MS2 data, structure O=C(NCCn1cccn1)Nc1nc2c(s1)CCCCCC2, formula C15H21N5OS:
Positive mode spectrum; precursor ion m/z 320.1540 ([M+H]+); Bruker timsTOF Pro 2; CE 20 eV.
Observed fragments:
112.0873 / 76%
209.0750 / 100%
211.0718 / 6%
320.1542 / 2%
